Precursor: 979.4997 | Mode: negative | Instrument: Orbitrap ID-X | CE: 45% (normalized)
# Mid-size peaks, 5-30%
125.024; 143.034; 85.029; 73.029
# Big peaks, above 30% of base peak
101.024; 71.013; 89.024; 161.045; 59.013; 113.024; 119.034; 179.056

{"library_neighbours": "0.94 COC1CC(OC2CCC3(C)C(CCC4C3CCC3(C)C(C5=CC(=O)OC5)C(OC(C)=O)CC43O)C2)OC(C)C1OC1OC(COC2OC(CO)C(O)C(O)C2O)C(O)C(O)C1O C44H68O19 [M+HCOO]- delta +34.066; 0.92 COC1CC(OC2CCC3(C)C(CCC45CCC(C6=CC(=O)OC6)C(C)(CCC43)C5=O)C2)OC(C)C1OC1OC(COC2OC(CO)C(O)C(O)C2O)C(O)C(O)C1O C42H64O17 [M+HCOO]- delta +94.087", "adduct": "[M+Cl]-", "formula": "C48H80O18", "fragments": "179.056 C6H11O6-, 161.045 C6H9O5-, 119.034 C4H7O4-, 113.024 C5H5O3-, 101.024 C4H5O3-, 89.024 C3H5O3-, 71.013 C3H3O2-, 59.013 C2H3O2-", "rdbe": "9", "name": "Nepasaikosaponin k", "smiles": "CC1OC(OC2C(COC3OC(CO)C(O)C(O)C3O)OC(OC3CCC4(C)C(CCC5(C)C4CC=C4C6CC(C)(C)CCC6(CO)C(O)CC45C)C3(C)CO)C(O)C2O)C(O)C(O)C1O"}
